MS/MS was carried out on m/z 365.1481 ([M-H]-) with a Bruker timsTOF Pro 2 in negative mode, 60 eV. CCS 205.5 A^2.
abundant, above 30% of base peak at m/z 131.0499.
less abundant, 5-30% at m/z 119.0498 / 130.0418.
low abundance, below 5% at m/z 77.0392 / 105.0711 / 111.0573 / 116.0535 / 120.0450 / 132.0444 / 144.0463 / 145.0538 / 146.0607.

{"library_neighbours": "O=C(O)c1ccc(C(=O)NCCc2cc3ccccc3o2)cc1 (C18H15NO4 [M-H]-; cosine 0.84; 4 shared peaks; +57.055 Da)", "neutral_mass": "366.1580", "formula": "C21H22N2O4", "groups": "carboxylic acid; amide; benzene ring; piperazine", "smiles": "Cc1ccccc1CC(=O)N1CCN(C(=O)c2ccc(C(=O)O)cc2)CC1"}
